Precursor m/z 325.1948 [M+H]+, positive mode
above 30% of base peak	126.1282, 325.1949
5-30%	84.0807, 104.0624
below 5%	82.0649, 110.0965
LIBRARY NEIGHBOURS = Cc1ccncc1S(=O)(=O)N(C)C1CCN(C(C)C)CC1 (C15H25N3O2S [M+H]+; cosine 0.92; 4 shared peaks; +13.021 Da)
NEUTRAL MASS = 324.1871
FORMULA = C17H28N2O2S
PRECURSOR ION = C17H29N2O2S+
FRAGMENTS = 126.1282 C8H16N+; 104.0624 C8H8+; 84.0807 C5H10N+
GROUPS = sulfone, secondary amine, tertiary amine, benzene ring, piperidine
SMILES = CC(C)N1CCC(NCc2ccc(CS(C)(=O)=O)cc2)CC1
INSTRUMENT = Bruker timsTOF Pro 2
COLLISION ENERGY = 20/40/60 eV combined
CCS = 168.7
